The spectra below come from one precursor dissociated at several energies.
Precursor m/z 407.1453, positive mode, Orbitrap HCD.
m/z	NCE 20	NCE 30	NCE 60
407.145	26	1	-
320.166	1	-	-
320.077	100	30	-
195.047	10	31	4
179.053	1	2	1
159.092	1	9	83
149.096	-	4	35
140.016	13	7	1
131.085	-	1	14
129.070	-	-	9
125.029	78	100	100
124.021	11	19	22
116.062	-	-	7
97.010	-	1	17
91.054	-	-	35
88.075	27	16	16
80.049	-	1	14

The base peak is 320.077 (C16H18NO2S2+) when the collision energy is low and 125.029 (C6H7NS+) when it is high.
{"adduct": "[M+H]+", "formula": "C20H26N2O3S2", "smiles": "O=S(=O)(NCC(c1cccs1)N1CCOCC1)c1ccc2c(c1)CCCC2"}
